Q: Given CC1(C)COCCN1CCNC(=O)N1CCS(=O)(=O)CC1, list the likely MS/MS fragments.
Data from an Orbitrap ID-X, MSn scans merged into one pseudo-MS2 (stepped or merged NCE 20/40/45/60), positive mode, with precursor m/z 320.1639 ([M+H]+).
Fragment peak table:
- s, 30-100%: 205.0643 [C7H13N2O3S+]	320.1638 [C13H26N3O4S+]
- m, 5-30%: 42.0339 [C2H4N+]	55.0542 [C4H7+]	69.0447 [C3H5N2+]	70.0287 [C3H4NO+]	136.0427 [C4H10NO2S+]
- w, 0-5%: 44.0495 [C2H6N+]	86.0474 [C3H6N2O+]	113.0709 [C5H9N2O+]	161.0380 [C5H9N2O2S+]
